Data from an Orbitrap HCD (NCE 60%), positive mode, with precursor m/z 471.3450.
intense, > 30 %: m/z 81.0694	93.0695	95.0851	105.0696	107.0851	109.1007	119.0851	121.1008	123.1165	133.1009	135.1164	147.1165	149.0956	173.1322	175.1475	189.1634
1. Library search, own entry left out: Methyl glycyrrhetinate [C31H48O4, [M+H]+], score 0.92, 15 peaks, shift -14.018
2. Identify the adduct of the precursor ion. [M+H]+
3. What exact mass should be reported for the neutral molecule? 470.3396
4. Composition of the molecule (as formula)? C30H46O4
5. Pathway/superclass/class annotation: Terpenoids; Triterpenoids
6. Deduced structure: CC1(C(=O)O)CCC2(C)CCC3(C)C(=CC(=O)C4C5(C)CCC(O)C(C)(C)C5CCC43C)C2C1
7. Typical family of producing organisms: Fabaceae
